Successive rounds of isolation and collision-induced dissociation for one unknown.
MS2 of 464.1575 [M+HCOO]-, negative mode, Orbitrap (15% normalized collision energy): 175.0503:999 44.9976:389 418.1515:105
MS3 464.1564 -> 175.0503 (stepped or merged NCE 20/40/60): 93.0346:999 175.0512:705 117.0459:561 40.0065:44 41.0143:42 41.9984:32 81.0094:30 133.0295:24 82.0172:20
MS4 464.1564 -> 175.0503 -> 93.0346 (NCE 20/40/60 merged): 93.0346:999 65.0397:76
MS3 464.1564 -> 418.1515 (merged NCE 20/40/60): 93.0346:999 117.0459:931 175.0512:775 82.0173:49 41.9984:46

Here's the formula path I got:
C23H22N5O6- -(C14H15N3O4)-> C9H7N2O2- -(C3H2N2O)-> C6H5O-
C23H22N5O6- -(CH2O2)-> C22H20N5O4-
1. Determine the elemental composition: C22H21N5O4
2. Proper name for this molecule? N-{[5-(PHENOXYMETHYL)-1,2,4-OXADIAZOL-3-YL]METHYL}-4-[5-(PROPAN-2-YL)-1,2,4-OXADIAZOL-3-YL]BENZAMIDE
3. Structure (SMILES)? CC(C)c1nc(-c2ccc(C(=O)NCc3noc(COc4ccccc4)n3)cc2)no1
